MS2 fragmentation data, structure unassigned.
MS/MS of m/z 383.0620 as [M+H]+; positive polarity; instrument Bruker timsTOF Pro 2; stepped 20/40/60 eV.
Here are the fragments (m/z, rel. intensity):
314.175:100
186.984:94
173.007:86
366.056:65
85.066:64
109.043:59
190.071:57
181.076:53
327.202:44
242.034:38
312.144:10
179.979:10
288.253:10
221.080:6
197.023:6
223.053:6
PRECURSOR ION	C17H17ClFN2O3S+
FORMULA	C17H16ClFN2O3S
RDBE	10
SMILES	N1(c2ccccc2Cl)CCC(NS(=O)(=O)c2ccc(F)cc2C)C1=O
